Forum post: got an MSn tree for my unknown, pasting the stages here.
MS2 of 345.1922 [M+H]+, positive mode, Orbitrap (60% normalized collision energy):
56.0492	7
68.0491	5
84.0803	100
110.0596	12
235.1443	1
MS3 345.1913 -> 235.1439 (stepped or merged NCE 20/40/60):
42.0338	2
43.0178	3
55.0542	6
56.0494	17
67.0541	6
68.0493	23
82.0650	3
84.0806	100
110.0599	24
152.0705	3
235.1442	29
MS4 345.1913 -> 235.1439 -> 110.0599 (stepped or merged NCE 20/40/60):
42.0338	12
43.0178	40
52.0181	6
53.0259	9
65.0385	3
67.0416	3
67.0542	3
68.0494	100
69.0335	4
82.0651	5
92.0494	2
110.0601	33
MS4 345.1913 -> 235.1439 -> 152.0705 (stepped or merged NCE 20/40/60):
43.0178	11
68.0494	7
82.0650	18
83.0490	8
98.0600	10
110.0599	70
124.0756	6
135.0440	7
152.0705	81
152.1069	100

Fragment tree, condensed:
C18H25N4O3+ -(C5H6N2O)-> C13H19N2O2+ -(C7H11NO)-> C6H8NO+
C18H25N4O3+ -(C5H6N2O)-> C13H19N2O2+ -(C5H9N)-> C8H10NO2+
Elemental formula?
C18H24N4O3
Tentative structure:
Cc1ccc(OC2CCCN(C(=O)CCc3c(C)noc3C)C2)nn1
